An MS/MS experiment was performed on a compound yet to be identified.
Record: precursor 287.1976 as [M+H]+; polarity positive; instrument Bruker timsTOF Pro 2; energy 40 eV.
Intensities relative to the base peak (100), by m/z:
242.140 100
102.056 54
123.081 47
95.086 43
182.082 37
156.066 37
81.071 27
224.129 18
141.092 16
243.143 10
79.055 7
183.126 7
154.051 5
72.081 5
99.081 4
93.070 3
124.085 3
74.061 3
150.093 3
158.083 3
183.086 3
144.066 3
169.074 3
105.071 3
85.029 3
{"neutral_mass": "286.1893", "precursor_ion": "C14H27N2O4+", "fragments": "242.140 C12H20NO4+; 224.129 C12H18NO3+; 182.082 C9H12NO3+; 156.066 C7H10NO3+; 123.081 C8H11O+; 102.056 C4H8NO2+; 95.086 C7H11+; 81.071 C6H9+", "formula": "C14H26N2O4", "rdbe": "3", "groups": "carboxylic acid, amide, tertiary amine", "smiles": "CC1CCC(CCC(=O)N(CCN(C)C)CC(=O)O)O1", "name": "2-{N-[2-(dimethylamino)ethyl]-3-(5-methyloxolan-2-yl)propanamido}acetic acid"}
